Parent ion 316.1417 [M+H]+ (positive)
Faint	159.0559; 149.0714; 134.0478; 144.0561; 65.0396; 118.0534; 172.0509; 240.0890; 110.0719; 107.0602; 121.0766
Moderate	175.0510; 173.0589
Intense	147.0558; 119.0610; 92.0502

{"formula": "C15H17N5O3", "groups": "amide; methoxy; benzene ring; imidazole; pyrazole", "smiles": "c1cc2c(cc1C(=O)Nc1ccn(CCOC)n1)[nH]c(=O)n2C", "instrument": "Bruker timsTOF Pro 2", "collision_energy": "60 eV"}
